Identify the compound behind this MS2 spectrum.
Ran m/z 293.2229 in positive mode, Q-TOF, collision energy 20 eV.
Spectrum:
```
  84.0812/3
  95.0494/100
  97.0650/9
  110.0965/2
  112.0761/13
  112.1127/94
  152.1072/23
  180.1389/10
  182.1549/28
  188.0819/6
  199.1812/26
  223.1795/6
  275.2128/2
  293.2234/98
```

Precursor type [M+H]+; M(neutral) = 293.2229 - 1.0073 = 292.2156 Da.
Candidates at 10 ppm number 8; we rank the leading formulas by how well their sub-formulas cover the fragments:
C17H28N2O2 +1.9 ppm, 98%
C10H25FN8O +7.1 ppm, 51%
C10H28N8S -0.5 ppm, 39%
C14H29FN2O3 -2.0 ppm, 39%
C12H29ClN6 +4.8 ppm, 38%
C10H25FN8O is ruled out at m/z 182.1549, a fragment that C17H28N2O2 explains as C11H20NO+.
Selected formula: C17H28N2O2 (error +1.9 ppm, RDBE 5).
Fragment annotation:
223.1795 C13H23N2O+, loss of C4H6O
199.1812 C11H23N2O+, loss of C6H6O
182.1549 C11H20NO+, loss of C6H9NO
180.1389 C11H18NO+, loss of C6H11NO
152.1072 C9H14NO+, loss of C8H15NO
112.1127 C7H14N+, loss of C10H15NO2
112.0761 C6H10NO+, loss of C11H19NO
97.0650 C6H9O+, loss of C11H20N2O
95.0494 C6H7O+, loss of C11H22N2O
Fragment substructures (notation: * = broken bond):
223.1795 *N1CCC(NCc2occc2C)C(CC)C1
199.1812 *NC1CCN(C(=O)C(C)C)CC1CC
182.1549 *C1CCN(C(=O)C(C)C)CC1CC
180.1389 *C1CCN(C(=O)C(C)C)CC1CC
The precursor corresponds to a C17H28N2O2 species with structure CCC1CN(C(=O)C(C)C)CCC1NCc1occc1C.
